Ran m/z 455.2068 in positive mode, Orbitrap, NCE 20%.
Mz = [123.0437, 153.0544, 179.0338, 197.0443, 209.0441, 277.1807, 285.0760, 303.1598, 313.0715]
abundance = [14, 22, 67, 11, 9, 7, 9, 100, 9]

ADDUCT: [M+H]+
FORMULA: C26H30O7
SMILES: c1cc(C2Oc3c(CC(CC=C(C)C)C(=C)C)c(O)cc(OC)c3C(=O)C2O)c(O)cc1O
NAME: Kushenol I
MAIN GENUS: Sophora
